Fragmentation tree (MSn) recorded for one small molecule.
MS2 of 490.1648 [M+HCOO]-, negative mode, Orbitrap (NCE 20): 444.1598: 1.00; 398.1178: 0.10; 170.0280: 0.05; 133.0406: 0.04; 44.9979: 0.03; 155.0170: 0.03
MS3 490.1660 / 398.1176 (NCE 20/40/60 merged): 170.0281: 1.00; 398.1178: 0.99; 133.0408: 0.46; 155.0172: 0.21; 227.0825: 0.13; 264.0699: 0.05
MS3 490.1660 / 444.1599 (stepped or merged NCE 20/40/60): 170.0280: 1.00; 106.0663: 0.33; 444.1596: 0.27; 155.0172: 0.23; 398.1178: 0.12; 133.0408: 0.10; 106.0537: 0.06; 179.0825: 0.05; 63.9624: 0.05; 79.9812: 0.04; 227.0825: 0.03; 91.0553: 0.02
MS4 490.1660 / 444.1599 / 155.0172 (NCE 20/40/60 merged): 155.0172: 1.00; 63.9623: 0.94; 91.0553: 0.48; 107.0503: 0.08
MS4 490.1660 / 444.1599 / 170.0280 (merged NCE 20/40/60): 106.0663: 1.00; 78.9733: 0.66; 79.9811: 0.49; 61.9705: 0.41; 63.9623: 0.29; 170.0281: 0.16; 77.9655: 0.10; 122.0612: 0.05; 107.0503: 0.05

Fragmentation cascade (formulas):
C23H28N3O7S-, minus C3H8O3 gives C20H20N3O4S-
C23H28N3O7S-, minus CH2O2 gives C22H26N3O5S-, minus C15H19N3O3 gives C7H7O2S-
C23H28N3O7S-, minus CH2O2 gives C22H26N3O5S-, minus C15H18N2O3 gives C7H8NO2S-
Q: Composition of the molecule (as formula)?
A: C22H27N3O5S
Q: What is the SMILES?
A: CCOC(=O)Nc1ccc(NC(=O)C2CCN(S(=O)(=O)c3ccc(C)cc3)CC2)cc1
